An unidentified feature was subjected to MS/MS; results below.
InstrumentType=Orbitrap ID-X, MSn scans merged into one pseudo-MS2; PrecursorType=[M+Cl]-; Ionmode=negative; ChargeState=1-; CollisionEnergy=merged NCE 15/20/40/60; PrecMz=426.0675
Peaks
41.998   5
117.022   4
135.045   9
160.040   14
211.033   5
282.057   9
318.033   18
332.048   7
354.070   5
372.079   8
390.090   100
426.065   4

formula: C20H19ClFNO4
class: 1-benzopyrans
smiles: CC(=O)c1ccc2c(c1)C(NC(=O)c1ccc(F)c(Cl)c1)C(O)C(C)(C)O2
name: Tonabersat
